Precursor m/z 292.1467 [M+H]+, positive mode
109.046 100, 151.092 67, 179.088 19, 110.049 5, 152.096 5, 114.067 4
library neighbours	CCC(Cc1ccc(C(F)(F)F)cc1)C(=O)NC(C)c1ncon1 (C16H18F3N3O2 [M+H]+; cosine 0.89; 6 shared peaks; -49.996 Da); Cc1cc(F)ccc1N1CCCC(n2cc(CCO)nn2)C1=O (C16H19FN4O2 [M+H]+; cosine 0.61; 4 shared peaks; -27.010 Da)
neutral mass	291.1383
candidate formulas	C8H18FN9S (+1.5 ppm), C15H18FN3O2 (+3.8 ppm), C12H22ClF4N (+6.0 ppm), C10H16F3N7 (-8.6 ppm); 21 CHNOPSFCl formulas within 10 ppm
formula	C15H18FN3O2
fragments	179.088 C11H12FO+, 151.092 C10H12F+, 114.067 C4H8N3O+, 109.046 C7H6F+
diagnostic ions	109.046 = fluorobenzyl
smiles	Cc1noc(CNC(=O)C(C)CCc2ccccc2F)n1
instrument	Bruker timsTOF Pro 2
collision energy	20 eV
